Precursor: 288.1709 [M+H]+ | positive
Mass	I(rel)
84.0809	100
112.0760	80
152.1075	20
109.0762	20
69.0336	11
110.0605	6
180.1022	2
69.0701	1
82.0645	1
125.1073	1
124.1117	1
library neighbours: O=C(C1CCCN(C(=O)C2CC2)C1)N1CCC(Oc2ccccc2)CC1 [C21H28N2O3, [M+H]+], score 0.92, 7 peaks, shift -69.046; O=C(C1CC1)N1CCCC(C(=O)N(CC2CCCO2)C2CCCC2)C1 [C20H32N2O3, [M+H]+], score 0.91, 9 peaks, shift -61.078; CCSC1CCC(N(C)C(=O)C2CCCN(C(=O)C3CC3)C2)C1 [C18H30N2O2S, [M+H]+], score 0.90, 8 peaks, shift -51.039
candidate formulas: C16H21N3O2 (+0.9 ppm), C9H21N9S (-1.5 ppm), C13H22FN3O3 (-3.1 ppm); 14 CHNOPSFCl formulas within 10 ppm
formula: C16H21N3O2
precursor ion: C16H22N3O2+
fragments: 152.1075 C9H14NO+, 112.0760 C6H10NO+, 110.0605 C6H8NO+, 109.0762 C6H9N2+, 84.0809 C5H10N+, 69.0336 C4H5O+
smiles: CN(C(=O)C1CCCN(C(=O)C2CC2)C1)c1ccccn1
instrument: Bruker timsTOF Pro 2
collision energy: 40 eV
ccs: 160.3
